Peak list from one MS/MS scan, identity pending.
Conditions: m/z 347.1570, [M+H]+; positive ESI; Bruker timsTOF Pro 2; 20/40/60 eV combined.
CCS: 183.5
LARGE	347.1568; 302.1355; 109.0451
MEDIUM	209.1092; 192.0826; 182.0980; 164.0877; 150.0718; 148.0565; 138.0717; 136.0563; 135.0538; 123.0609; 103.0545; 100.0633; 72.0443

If [M+H]+ is correct, the neutral compound is 347.1570 - 1.0073 = 346.1497 Da.
The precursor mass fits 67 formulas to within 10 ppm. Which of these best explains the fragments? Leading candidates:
C19H20F2N2O2 +1.3 ppm, 90%
C16H21F3N2O3 -2.0 ppm, 63%
C11H19FN8O4 -4.6 ppm, 69%
C12H17F3N8O +5.7 ppm, 69%
Most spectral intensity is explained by C19H20F2N2O2; it sits at +1.3 ppm with RDBE 10.
Assign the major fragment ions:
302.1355 C18H18F2NO+, loss of formamide (or NH3 + CO) (CH3NO)
182.0980 C10H13FNO+, loss of C9H8FNO
150.0718 C9H9FN+, loss of C10H12FNO2
138.0717 C8H9FN+, loss of C11H12FNO2
135.0538 C7H7N2O+, loss of C12H14F2O
123.0609 C8H8F+, loss of C11H13FN2O2
109.0451 C7H6F+, loss of C12H15FN2O2; fluorobenzyl
103.0545 C8H7+, loss of C11H14F2N2O2
72.0443 C3H6NO+, loss of C16H15F2NO
Answer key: 3-(4-fluorophenyl)-2-[2-(3-fluorophenyl)morpholin-4-yl]propanamide (C19H20F2N2O2); SMILES NC(=O)C(Cc1ccc(F)cc1)N1CCOC(c2cccc(F)c2)C1
